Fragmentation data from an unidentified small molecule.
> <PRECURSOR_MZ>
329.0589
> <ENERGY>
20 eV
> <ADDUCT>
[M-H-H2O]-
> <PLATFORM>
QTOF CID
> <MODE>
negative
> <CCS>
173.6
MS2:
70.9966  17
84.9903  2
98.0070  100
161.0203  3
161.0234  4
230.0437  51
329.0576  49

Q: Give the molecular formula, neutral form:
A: C16H16N2O5S
Q: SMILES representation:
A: COCc1nc(C(=O)NC(C(=O)O)c2ccc3c(c2)CCO3)cs1
Q: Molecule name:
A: 2-(2,3-dihydro-1-benzofuran-5-yl)-2-{[2-(methoxymethyl)-1,3-thiazol-4-yl]formamido}acetic acid
